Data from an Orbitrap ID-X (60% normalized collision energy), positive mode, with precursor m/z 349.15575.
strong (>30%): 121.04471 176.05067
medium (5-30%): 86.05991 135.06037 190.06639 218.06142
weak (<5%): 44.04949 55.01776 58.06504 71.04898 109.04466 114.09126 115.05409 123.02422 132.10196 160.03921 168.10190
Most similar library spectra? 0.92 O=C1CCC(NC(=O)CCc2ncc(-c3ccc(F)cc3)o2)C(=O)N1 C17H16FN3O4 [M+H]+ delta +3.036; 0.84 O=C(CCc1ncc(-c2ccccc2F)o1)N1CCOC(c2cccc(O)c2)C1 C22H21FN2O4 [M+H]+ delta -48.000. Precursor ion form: [M+H]+. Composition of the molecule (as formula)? C18H21FN2O4. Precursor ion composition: C18H22FN2O4+. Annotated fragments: 218.06142 C12H9FNO2+, 190.06639 C11H9FNO+, 176.05067 C10H7FNO+, 114.09126 C6H12NO+, 86.05991 C4H8NO+, 58.06504 C3H8N+. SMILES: O=C(CCc1ncc(-c2ccccc2F)o1)N1CCOCC1CCO.
